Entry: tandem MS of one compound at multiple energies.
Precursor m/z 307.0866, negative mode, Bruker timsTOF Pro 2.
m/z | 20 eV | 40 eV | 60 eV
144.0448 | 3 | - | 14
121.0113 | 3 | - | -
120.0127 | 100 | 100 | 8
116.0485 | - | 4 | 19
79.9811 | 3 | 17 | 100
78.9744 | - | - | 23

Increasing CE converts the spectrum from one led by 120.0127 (C3H6NO2S-) to one led by 79.9811 (H2NO2S-).
Q: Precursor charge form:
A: [M-H]-
Q: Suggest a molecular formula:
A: C13H16N4O3S
Q: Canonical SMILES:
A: O=S(=O)(NCc1cn(-c2ccccc2CO)nn1)C1CC1
